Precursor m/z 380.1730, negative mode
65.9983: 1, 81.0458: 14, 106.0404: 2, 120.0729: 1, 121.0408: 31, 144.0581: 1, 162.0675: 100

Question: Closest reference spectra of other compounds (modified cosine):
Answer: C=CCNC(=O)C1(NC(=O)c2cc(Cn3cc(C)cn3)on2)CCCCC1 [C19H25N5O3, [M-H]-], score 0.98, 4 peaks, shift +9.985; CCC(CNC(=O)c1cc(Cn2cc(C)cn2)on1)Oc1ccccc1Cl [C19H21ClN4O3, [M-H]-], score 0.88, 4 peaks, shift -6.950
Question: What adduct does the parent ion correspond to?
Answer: [M-H]-
Question: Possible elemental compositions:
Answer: C20H23N5O3 (+0.5 ppm), C14H25F2N5O5 (-5.5 ppm), C10H24ClF4N9 (+6.1 ppm), C18H33Cl2NO3 (-9.1 ppm); 60 CHNOPSFCl formulas within 10 ppm
Question: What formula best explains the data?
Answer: C20H23N5O3
Question: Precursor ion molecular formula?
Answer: C20H22N5O3-
Question: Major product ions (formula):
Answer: 162.0675 C8H8N3O-; 81.0458 C4H5N2-
Question: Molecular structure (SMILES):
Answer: Cc1cnn(Cc2cc(C(=O)Nc3ccccc3N3CCC(O)CC3)no2)c1
Question: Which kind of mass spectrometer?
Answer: Bruker timsTOF Pro 2
Question: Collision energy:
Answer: 40 eV
Question: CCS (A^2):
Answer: 200.5
